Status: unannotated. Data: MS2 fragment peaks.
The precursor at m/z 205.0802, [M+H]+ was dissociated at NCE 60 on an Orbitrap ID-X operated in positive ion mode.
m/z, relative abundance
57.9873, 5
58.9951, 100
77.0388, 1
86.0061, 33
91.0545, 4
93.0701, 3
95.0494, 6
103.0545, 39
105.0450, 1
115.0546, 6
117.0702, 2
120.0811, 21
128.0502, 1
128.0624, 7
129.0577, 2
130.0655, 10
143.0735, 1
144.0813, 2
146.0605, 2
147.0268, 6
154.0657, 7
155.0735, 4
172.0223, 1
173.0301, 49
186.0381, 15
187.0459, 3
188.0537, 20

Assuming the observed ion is [M+H]+, M is 205.0802 - 1.0073 = 204.0729 Da.
There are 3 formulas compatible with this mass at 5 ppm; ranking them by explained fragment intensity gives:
C11H12N2S +3.9 ppm, 98%
C8H13FN2OS -1.7 ppm, 50%
C5H11F3N2O3 +3.7 ppm, 22%
Result: C11H12N2S explains the most MS/MS signal at +3.9 ppm, RDBE 7.
MS2 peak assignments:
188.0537 C11H10NS+, loss of ammonia (H3N)
120.0811 C8H10N+, loss of C3H3NS
103.0545 C8H7+, loss of C3H6N2S
91.0545 C7H7+, loss of C4H6N2S; benzyl/tropylium
86.0061 C3H4NS+, loss of C8H9N
Cleaved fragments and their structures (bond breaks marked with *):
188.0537 *C(Cc1ccccc1)c1nccs1
120.0811 *C(N)Cc1ccccc1
103.0545 *C(*)Cc1ccccc1
91.0545 *Cc1ccccc1
Hence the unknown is n1ccsc1C(N)Cc1ccccc1, corresponding to C11H12N2S.
